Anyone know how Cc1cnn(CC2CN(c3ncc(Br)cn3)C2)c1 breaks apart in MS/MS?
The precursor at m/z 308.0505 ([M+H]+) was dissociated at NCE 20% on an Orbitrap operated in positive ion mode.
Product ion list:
135.0916, 6 [C8H11N2+]; 185.9665, 2 [C5H5BrN3+]; 225.9976, 26 [C8H9BrN3+]; 308.0506, 100 [C12H15BrN5+]
